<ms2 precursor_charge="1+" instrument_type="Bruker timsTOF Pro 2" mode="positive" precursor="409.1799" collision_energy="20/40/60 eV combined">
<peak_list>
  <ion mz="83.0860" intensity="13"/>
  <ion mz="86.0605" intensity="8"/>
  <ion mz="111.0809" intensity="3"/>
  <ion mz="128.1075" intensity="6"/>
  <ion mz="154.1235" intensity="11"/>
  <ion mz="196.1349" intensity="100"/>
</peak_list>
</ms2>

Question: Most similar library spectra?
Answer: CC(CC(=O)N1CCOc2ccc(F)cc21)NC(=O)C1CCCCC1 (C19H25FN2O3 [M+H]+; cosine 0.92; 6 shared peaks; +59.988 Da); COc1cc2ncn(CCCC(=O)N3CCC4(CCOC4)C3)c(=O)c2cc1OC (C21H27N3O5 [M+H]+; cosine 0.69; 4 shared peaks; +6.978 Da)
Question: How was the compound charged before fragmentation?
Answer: [M+H]+
Question: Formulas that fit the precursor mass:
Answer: C11H30FN6O5PS (+1.5 ppm), C20H28N2O5S (+1.8 ppm), C29H22F2 (+9.0 ppm); 137 CHNOPSFCl formulas within 10 ppm
Question: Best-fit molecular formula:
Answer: C20H28N2O5S
Question: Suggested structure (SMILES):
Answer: CC(CC(=O)N1CCOc2ccc(S(C)(=O)=O)cc21)NC(=O)C1CCCCC1
Question: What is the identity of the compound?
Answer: N-[4-(6-methanesulfonyl-3,4-dihydro-2H-1,4-benzoxazin-4-yl)-4-oxobutan-2-yl]cyclohexanecarboxamide
